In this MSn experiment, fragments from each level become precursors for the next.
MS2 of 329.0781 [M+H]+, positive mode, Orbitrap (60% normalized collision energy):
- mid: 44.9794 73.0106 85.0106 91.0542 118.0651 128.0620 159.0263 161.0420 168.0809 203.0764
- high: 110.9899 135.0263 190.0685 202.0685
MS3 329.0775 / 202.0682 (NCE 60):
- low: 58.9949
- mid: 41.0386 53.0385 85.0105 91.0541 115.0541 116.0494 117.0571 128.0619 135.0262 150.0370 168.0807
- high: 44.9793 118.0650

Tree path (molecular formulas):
C17H17N2OS2+, minus C5H5NOS gives C12H12NS+
Molecular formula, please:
C17H16N2OS2
Structural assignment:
Cc1ccccc1-c1nc(C)c(CNC(=O)c2ccsc2)s1
